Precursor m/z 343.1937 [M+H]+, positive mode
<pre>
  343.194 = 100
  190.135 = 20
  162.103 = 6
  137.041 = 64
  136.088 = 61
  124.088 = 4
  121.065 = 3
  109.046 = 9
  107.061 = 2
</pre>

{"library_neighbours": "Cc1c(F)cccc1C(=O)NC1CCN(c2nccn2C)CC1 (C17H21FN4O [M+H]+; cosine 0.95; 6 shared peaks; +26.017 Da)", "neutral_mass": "342.1856", "formula": "C19H23FN4O", "smiles": "CCc1cc(N2CCC(NC(=O)c3cccc(C)c3F)CC2)ncn1", "instrument": "Bruker timsTOF Pro 2", "collision_energy": "20/40/60 eV combined", "ccs": "190.8"}
